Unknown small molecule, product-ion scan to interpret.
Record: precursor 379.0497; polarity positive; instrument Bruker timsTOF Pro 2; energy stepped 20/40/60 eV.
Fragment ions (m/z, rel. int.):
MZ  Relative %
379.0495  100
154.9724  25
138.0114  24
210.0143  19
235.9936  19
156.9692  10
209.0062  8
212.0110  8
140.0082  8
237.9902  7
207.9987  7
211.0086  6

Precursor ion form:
[M+H]+
Best-fit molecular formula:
C15H14ClF3N2O2S
Which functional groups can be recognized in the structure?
amide, alcohol, benzene ring, thiazole, trifluoromethyl, aryl chloride
Elucidated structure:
Cc1nc(-c2cccc(Cl)c2)sc1C(=O)N(C)CC(O)C(F)(F)F
